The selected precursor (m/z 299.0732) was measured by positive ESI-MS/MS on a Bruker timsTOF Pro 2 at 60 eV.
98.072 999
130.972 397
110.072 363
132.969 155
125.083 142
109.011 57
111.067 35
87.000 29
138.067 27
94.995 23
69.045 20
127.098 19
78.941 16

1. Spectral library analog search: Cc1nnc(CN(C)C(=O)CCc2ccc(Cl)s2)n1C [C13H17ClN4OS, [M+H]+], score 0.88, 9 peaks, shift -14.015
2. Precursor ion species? [M+H]+
3. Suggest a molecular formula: C12H15ClN4OS
4. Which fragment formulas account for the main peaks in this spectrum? 130.972 C5H4ClS+, 110.072 C5H8N3+, 98.072 C4H8N3+
5. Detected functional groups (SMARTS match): amide; thiophene; aryl chloride
6. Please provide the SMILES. Cc1nnc(CNC(=O)CCc2ccc(Cl)s2)n1C
